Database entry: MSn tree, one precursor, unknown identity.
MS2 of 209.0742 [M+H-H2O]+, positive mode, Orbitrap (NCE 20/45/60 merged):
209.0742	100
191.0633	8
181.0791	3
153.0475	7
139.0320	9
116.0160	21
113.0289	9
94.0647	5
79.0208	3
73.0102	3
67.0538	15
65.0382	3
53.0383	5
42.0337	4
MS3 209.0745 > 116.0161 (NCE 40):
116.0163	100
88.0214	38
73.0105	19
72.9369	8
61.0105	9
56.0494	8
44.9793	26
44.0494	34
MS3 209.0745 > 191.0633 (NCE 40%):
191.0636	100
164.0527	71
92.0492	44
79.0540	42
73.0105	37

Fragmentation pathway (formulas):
C10H13N2OS+ -(H2O)-> C10H11N2S+
Question: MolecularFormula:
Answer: C10H14N2O2S
Question: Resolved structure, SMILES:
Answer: Cc1csc(N2CCCC(C(=O)O)C2)n1
